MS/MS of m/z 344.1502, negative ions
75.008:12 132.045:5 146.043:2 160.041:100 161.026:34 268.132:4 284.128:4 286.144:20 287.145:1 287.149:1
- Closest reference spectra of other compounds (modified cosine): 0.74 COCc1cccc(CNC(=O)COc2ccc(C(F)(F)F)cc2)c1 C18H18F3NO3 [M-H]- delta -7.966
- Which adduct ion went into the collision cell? [M-H]-
- Formula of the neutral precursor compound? C19H23NO5
- Identify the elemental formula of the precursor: C19H22NO5-
- Detected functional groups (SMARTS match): amide; alcohol; benzene ring
- Annotation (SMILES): O=C(COc1ccc2ccc(=O)oc2c1)NCCCC1CCCC1O
- Instrument: Bruker timsTOF Pro 2
- Collision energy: 40 eV
- CCS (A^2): 184.9
